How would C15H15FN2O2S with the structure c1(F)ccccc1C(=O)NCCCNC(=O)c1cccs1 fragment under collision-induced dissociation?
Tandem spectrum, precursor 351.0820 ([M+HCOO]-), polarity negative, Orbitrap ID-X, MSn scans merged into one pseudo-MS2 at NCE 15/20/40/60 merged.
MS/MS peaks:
MINOR (below 5%) | 221.0729 [C11H10FN2O2-] 56.9803
INTERMEDIATE (5-30%) | 81.0458 [C4H5N2-] 95.0302 [C6H4F-] 209.0388 [C9H9N2O2S-] 75.0239 [C6H3-] 40.0066
DOMINANT (above 30% of base peak) | 305.0761 [C15H14FN2O2S-] 201.0667 [C11H9N2O2-] 41.9983 [CNO-] 82.9960 [C4H3S-] 44.9977
